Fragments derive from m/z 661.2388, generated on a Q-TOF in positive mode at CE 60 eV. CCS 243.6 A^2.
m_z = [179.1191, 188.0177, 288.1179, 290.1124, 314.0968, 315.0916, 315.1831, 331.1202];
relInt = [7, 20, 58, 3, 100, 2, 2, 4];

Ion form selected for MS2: [2M+H]+. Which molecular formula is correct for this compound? C16H18N4O2S. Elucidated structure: NC(=O)N1CCCN(C(=O)c2ncsc2-c2ccccc2)CC1. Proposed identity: 4-(5-phenyl-1,3-thiazole-4-carbonyl)-1,4-diazepane-1-carboxamide.
